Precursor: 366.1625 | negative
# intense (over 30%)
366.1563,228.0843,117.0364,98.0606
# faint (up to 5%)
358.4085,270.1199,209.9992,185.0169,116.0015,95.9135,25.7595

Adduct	[M-H]-
Neutral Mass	367.1696
Formula	C21H22FN3O2
Fragments	228.0843 C14H11FNO-; 98.0606 C5H8NO-
Groups	amide, lactam, tertiary amine, benzene ring, piperazine, aryl fluoride
Name	2-(4-cyclopropyl-3-oxopiperazin-1-yl)-N-(4-fluorophenyl)-2-phenylacetamide
Smiles	O=C(Nc1ccc(F)cc1)C(c1ccccc1)N1CCN(C2CC2)C(=O)C1
Instrument	Bruker timsTOF Pro 2
Collision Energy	20 eV
Ccs	202.7
